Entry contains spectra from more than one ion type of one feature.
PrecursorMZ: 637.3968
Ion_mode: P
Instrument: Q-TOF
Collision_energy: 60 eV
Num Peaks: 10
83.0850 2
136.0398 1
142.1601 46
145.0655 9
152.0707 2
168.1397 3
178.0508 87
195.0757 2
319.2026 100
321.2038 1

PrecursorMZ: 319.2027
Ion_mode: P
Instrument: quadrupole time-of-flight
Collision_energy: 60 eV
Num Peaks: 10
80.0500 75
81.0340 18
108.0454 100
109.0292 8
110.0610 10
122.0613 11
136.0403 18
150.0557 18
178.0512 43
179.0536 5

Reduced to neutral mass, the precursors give 318.1948 from 637.3968 as [2M+H]+, 318.1954 from 319.2027 as [M+H]+.
FORMULA: C18H26N2O3
FRAGMENTS: from the [M+H]+ precursor, 178.0512 C9H8NO3+; 150.0557 C8H8NO2+; 136.0403 C7H6NO2+; 108.0454 C6H6NO+; 80.0500 C5H6N+
SMILES: CC(=O)Nc1ccc(O)c(C(=O)N2CCCC2CCC(C)C)c1
